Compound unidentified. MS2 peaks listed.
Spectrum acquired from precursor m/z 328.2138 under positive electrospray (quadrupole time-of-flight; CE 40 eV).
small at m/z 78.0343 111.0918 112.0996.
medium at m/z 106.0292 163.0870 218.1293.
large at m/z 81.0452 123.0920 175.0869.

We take [M+H]+, so the intact neutral weighs 328.2138 - 1.0073 = 327.2065 Da.
Filtering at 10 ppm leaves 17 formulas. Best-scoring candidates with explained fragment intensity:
C15H26FN5O2 -1.6 ppm, 67%
C18H25N5O +1.9 ppm, 100%
C16H30N3O2P -3.2 ppm, 67%
C15H29N5OS -8.4 ppm, 67%
Most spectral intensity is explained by C18H25N5O; it sits at +1.9 ppm with RDBE 9.
Peak-by-peak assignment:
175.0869 C10H11N2O+, loss of C8H15N3
163.0870 C9H11N2O+, loss of C9H15N3
123.0920 C7H11N2+, loss of C11H15N3O
106.0292 C6H4NO+, loss of C12H22N4
81.0452 C4H5N2+, loss of C14H21N3O
Taken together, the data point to CC(C)n1ccnc1CN1CCCN(C(=O)c2ccncc2)CC1 (C18H25N5O).
